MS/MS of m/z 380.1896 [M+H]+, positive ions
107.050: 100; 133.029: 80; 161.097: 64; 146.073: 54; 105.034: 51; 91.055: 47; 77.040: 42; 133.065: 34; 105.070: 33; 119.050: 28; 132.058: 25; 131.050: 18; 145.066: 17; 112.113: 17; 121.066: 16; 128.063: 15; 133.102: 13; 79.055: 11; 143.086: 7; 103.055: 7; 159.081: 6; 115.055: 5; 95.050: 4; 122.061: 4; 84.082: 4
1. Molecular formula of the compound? C20H29NO4S
2. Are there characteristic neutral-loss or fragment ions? 91.055 = benzyl/tropylium; 77.040 = phenyl
3. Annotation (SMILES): CCCCN(C(=O)C1CC(C)(C)Oc2ccccc21)C1CCS(=O)(=O)C1
4. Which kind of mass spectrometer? Bruker timsTOF Pro 2
5. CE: 60 eV
6. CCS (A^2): 191.5
